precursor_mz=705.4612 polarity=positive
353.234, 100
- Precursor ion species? [2M+H]+
- Suggest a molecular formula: C21H28N4O
- Annotate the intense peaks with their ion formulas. 353.234 C21H29N4O+
- Which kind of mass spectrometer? Bruker timsTOF Pro 2
- Which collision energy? 20 eV
- Collision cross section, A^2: 267.3
